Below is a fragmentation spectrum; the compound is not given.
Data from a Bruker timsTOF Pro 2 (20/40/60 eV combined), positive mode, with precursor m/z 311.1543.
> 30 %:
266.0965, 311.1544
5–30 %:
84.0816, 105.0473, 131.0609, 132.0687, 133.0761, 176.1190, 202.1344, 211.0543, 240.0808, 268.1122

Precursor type [M+H]+; M(neutral) = 311.1543 - 1.0073 = 310.1470 Da.
Candidates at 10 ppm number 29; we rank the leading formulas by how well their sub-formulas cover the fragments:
C12H16F2N8 +1.4 ppm, 96%
C14H22N4O2S +2.2 ppm, 96%
C19H19FN2O -3.6 ppm, 83%
C22H18N2 +0.1 ppm, 81%
C12H24FN2O4P +4.0 ppm, 73%
Peak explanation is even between C14H22N4O2S and C12H16F2N8. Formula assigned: C14H22N4O2S (+2.2 ppm, RDBE 6).
Formulas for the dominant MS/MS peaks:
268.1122 C12H18N3O2S+, loss of C2H5N
266.0965 C12H16N3O2S+, loss of dimethylamine or ethylamine (C2H7N)
211.0543 C9H11N2O2S+, loss of C5H12N2
133.0761 C8H9N2+, loss of C6H14N2O2S
132.0687 C8H8N2+, loss of C6H15N2O2S
131.0609 C8H7N2+, loss of C6H16N2O2S
84.0816 C5H10N+, loss of C9H13N3O2S
Fragment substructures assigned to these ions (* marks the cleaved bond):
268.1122 *C1CN(c2cc(S(=O)(=O)N3CCCC3)ccn2)C1
266.0965 *C1CN(c2cc(S(=O)(=O)N3CCCC3)ccn2)C1
211.0543 *c1cc(S(=O)(=O)N2CCCC2)ccn1
133.0761 *c1ccnc(N2CC(*)C2)c1
Output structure CN(C)C1CN(c2cc(S(=O)(=O)N3CCCC3)ccn2)C1, formula C14H22N4O2S.
